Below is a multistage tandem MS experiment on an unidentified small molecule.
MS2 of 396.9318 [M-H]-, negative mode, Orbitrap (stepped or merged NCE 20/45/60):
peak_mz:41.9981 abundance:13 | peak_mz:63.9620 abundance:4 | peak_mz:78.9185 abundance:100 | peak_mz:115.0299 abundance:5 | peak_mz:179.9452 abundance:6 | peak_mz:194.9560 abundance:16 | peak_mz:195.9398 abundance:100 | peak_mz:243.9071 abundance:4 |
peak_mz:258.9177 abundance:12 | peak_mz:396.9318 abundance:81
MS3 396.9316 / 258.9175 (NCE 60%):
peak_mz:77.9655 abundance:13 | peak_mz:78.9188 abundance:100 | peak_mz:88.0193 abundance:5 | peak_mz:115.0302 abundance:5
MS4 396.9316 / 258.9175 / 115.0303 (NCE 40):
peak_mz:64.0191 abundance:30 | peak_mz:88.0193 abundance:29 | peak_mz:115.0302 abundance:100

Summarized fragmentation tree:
C14H10BrN2O3S2-, minus C7H6OS gives C7H4BrN2O2S-
formula: C14H11BrN2O3S2
smiles: Cc1sccc1CC(=O)NS(=O)(=O)c1cc(Br)cc(C#N)c1
